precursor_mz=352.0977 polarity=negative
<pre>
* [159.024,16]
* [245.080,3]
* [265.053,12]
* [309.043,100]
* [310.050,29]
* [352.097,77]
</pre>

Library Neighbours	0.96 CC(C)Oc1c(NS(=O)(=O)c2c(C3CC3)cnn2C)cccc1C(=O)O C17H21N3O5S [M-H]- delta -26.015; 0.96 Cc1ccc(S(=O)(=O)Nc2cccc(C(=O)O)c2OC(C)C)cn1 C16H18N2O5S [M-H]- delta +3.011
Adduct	[M-H]-
Candidate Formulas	C15H19N3O5S (+1.2 ppm), C18H24ClNS2 (+3.1 ppm), C19H11N7O (+7.0 ppm), C11H23Cl2F2N3O3 (-9.8 ppm); 96 CHNOPSFCl formulas within 10 ppm
Formula	C15H19N3O5S
Fragments	310.050 C12H12N3O5S-; 309.043 C12H11N3O5S-
Rdbe	8
Smiles	Cc1cnn(C)c1S(=O)(=O)Nc1cccc(C(=O)O)c1OC(C)C
Name	3-(1,4-dimethyl-1H-pyrazole-5-sulfonamido)-2-(propan-2-yloxy)benzoic acid
Instrument	Bruker timsTOF Pro 2
Collision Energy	20 eV
Ccs	175.6
